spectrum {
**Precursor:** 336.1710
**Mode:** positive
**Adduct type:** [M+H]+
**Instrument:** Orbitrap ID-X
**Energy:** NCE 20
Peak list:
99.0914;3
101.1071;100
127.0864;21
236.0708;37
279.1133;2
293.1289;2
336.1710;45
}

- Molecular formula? C20H21N3O2
- Translate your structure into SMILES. C1CN(C)CCN1C(=O)c1cc2cc(Oc3ccccc3)ccc2[nH]1
